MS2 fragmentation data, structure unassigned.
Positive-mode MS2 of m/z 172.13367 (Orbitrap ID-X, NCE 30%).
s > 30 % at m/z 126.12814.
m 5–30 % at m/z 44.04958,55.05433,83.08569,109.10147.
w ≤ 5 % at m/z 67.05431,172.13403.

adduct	[M+H]+
neutral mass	171.1259
fragments	126.12814 C8H16N+; 109.10147 C8H13+; 83.08569 C6H11+; 55.05433 C4H7+; 44.04958 C2H6N+
formula	C9H17NO2
rdbe	2
smiles	NC(CC1CCCCC1)C(=O)O
